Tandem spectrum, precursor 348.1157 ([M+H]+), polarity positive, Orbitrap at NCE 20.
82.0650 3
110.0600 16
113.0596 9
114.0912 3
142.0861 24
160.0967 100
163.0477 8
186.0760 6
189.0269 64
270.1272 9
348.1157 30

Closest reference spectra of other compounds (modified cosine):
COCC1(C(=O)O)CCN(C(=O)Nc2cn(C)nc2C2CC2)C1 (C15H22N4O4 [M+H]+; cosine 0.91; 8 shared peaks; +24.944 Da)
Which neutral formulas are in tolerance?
C14H16F3N3O4 (-2.5 ppm), C9H22FN5O4S2 (-3.7 ppm), C14H22ClF4NS (-3.9 ppm), C14H22ClN3O3S (+4.0 ppm); 40 CHNOPSFCl formulas within 5 ppm
What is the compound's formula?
C14H16F3N3O4
Assign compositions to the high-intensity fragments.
189.0269 C7H4F3N2O+; 160.0967 C7H14NO3+; 142.0861 C7H12NO2+; 113.0596 C6H9O2+; 110.0600 C6H8NO+
Identify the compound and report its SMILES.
COCC1(C(=O)O)CCN(C(=O)Nc2ccc(C(F)(F)F)nc2)C1
